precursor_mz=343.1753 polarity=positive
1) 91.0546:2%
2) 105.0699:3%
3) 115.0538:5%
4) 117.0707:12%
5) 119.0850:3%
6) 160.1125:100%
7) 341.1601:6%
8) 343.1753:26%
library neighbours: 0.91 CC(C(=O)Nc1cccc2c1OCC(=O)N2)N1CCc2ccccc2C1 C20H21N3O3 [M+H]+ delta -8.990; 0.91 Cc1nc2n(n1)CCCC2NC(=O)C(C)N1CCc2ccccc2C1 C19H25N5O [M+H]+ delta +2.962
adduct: [M+H]+
formula: C18H22N4O3
precursor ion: C18H23N4O3+
smiles: CC(C(=O)N1CCC2(C1)NC(=O)NC2=O)N1CCc2ccccc2C1
name: 7-[2-(1,2,3,4-tetrahydroisoquinolin-2-yl)propanoyl]-1,3,7-triazaspiro[4.4]nonane-2,4-dione
instrument: Bruker timsTOF Pro 2
collision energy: 20/40/60 eV combined
ccs: 181.9
